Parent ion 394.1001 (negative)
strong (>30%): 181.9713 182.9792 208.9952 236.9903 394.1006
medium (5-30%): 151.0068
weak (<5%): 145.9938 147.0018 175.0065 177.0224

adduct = [M-H]-
neutral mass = 395.1070
candidate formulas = C18H22ClN3O3S (+0.9 ppm), C14H21ClF2N5O2P (-4.0 ppm), C19H14F5N3O (+4.2 ppm); 166 CHNOPSFCl formulas within 10 ppm
formula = C18H22ClN3O3S
fragments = 236.9903 C10H6ClN2OS-, 208.9952 C9H6ClN2S-, 182.9792 C7H4ClN2S-, 181.9713 C7H3ClN2S-, 151.0068 C7H4ClN2-
rdbe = 9
smiles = CCOC(=O)C1CCN(C(=O)C(C)Sc2nc3ccc(Cl)cc3[nH]2)CC1
instrument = Bruker timsTOF Pro 2
collision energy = 20/40/60 eV combined
ccs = 194.5
